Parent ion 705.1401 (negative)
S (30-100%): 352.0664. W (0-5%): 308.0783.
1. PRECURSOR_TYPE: [2M-H]-
2. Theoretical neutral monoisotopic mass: 353.0733
3. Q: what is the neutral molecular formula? C16H16FNO5S
4. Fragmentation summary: 352.0664 C16H15FNO5S-
5. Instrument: Bruker timsTOF Pro 2
6. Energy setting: 20 eV
7. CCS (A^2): 249.2
